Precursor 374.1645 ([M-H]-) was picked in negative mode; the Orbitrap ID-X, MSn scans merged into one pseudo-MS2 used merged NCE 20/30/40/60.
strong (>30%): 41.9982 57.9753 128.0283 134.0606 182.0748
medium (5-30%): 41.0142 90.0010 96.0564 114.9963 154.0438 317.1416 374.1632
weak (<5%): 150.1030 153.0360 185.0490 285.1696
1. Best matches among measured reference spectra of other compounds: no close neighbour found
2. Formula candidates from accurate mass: C13H25F4N5OS (+0.5 ppm), C11H28ClFN7O2P (+0.8 ppm), C18H25N5O2S (-3.0 ppm), C12H24F3N5O5 (-3.1 ppm); 35 CHNOPSFCl formulas within 5 ppm
3. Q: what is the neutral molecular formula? C18H25N5O2S
4. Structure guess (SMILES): CCn1c(SCC(N)=O)nnc1C(NC(=O)c1cccc(C)c1)C(C)C
